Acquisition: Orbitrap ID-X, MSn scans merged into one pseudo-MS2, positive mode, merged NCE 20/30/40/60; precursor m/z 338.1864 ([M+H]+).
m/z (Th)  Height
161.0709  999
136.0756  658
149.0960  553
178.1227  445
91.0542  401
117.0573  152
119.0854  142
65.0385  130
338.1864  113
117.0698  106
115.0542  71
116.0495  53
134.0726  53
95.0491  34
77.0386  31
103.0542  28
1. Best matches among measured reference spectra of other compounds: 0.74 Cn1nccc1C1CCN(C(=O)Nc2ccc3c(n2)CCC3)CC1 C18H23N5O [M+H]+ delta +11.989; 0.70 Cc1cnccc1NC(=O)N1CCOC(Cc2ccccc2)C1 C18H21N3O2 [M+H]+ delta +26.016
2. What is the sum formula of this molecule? C20H23N3O2
3. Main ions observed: 178.1227 C11H16NO+; 161.0709 C9H9N2O+; 149.0960 C10H13O+; 119.0854 C9H11+; 117.0698 C9H9+; 117.0573 C8H7N+; 91.0542 C7H7+; 65.0385 C5H5+
4. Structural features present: methoxy; urea; benzene ring; pyridine
5. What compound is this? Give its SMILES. COc1ccc2c(c1)CCN(C(=O)Nc1ccc3c(n1)CCC3)CC2
